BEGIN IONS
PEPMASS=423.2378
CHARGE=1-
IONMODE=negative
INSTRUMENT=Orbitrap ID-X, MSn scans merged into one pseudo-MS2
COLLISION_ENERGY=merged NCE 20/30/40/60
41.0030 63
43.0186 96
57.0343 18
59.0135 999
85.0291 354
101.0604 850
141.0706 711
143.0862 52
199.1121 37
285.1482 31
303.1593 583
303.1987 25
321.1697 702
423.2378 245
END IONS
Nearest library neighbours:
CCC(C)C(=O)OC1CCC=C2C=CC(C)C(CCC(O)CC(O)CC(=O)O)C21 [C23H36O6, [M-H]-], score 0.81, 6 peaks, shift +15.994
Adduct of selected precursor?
[M-H]-
Composition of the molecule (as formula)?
C23H36O7
What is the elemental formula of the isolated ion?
C23H35O7-
Assigned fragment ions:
141.0706 C11H9-; 101.0604 C5H9O2-; 59.0135 C2H3O2-
Do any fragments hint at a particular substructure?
59.0135 = acetate or sugar cross-ring ion
Canonical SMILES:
CCC(C)C(=O)OC1CC(O)C=C2C=CC(C)C(CCC(O)CC(O)CC(=O)O)C21
What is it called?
pravastatin
Source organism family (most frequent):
Trichocomaceae
